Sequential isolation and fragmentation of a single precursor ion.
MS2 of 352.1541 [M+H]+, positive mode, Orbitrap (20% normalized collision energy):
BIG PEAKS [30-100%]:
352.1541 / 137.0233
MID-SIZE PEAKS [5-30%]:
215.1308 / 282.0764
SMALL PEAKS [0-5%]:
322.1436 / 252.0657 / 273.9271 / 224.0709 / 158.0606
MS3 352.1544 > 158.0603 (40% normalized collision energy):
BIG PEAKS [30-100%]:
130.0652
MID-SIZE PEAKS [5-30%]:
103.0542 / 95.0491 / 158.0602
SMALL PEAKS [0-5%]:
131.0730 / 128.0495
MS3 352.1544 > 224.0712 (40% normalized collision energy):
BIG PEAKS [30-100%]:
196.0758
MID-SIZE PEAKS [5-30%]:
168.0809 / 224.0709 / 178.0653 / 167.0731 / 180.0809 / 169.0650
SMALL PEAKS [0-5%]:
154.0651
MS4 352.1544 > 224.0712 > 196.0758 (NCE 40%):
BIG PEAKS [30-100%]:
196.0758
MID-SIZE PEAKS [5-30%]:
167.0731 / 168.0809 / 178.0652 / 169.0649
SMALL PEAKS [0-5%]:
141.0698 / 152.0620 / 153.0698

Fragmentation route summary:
C21H22NO4+ -(C11H14O3)-> C10H8NO+
C21H22NO4+ -(C7H12O2)-> C14H10NO2+ -(CO)-> C13H10NO+
Formula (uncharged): C21H21NO4
Assigned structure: CCCCCN1C(=O)C2(COc3cc4c(cc32)OCO4)c2ccccc21
